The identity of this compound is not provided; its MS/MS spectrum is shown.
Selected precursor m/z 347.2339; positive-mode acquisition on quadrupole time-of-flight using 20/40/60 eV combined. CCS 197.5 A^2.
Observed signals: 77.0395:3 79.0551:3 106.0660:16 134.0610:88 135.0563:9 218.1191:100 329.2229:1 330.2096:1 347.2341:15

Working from [M+H]+: M = 347.2339 - 1.0073 = 346.2266 Da.
Against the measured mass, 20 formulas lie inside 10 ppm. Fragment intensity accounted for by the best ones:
C13H30N8OS +0.9 ppm, 11%
C20H30N2O3 +2.8 ppm, 100%
C10H28F2N8O3 +4.0 ppm, 45%
C13H27FN8O2 +7.3 ppm, 11%
In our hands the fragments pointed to C20H30N2O3: +2.8 ppm, RDBE 7.
Product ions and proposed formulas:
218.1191 C13H16NO2+, loss of C7H15NO
134.0610 C8H8NO+, loss of C12H23NO2
106.0660 C7H8N+, loss of C13H23NO3
79.0551 C6H7+, loss of C14H24N2O3
Structural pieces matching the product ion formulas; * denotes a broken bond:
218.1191 *C(=O)c1ccc(NC(=O)CC(C)C)c(C)c1
106.0660 *Nc1ccc(*)cc1C
Output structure Cc1cc(C(=O)NCC(CO)C2CCC2)ccc1NC(=O)CC(C)C, formula C20H30N2O3.
